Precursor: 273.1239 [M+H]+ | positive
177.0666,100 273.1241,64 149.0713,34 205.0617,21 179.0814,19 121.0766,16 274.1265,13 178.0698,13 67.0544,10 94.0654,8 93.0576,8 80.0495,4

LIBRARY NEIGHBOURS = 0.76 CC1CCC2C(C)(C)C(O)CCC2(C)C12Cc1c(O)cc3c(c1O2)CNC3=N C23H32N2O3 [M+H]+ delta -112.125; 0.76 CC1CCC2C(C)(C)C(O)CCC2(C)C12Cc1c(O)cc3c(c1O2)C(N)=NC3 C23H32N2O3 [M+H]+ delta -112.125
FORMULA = C15H16N2O3
PRECURSOR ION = C15H17N2O3+
SMILES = CN1C(=O)COc2cc(NC(=O)C3CC=CC3)ccc21
INSTRUMENT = Bruker timsTOF Pro 2
COLLISION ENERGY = stepped 20/40/60 eV
CCS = 166.2
